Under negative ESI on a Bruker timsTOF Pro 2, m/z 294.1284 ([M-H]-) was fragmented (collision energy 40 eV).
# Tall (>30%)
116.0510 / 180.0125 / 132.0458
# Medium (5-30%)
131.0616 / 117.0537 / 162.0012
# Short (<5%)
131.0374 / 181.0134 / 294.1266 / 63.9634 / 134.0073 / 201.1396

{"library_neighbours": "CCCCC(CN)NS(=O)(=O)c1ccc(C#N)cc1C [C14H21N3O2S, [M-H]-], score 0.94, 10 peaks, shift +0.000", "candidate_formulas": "C14H21N3O2S (+0.8 ppm), C14H18F5N (-0.9 ppm), C13H23ClFNO3 (+2.1 ppm), C13H26ClNO2S (-5.4 ppm), C14H18FN3O3 (+8.3 ppm); 24 CHNOPSFCl formulas within 10 ppm", "formula": "C14H21N3O2S", "smiles": "CCC(CC)(CN)NS(=O)(=O)c1ccc(C#N)cc1C"}
